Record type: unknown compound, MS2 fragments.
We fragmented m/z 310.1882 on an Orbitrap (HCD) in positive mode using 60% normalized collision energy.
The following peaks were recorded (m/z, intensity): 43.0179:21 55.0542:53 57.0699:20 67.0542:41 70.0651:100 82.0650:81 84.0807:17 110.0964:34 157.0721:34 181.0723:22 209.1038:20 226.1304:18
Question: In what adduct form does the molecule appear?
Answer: [M+H]+
Question: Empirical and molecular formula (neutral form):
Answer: C14H23N5O3
Question: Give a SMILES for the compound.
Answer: N(c1nc(OC)nc(OC)n1)C1CCN(C2CCOCC2)C1
